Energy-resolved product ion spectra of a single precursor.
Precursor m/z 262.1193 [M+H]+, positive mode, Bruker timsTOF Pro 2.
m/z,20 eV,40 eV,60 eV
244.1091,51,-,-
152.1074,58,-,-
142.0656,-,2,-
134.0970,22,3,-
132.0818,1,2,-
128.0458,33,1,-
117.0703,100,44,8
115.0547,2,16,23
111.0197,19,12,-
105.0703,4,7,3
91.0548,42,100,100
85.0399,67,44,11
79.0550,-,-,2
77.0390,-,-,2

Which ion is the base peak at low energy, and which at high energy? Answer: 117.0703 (C9H9+) and 91.0548 (C7H7+), respectively.
{"fragments": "244.1091 C13H14N3O2+; 152.1074 C9H14NO+; 134.0970 C9H12N+; 128.0458 C4H6N3O2+; 117.0703 C9H9+; 115.0547 C9H7+; 111.0197 C4H3N2O2+; 91.0548 C7H7+", "formula": "C13H15N3O3", "smiles": "o1ccc(NC(=O)NC(CO)Cc2ccccc2)n1", "name": "1-[(2R)-1-hydroxy-3-phenylpropan-2-yl]-3-(1,2-oxazol-3-yl)urea"}
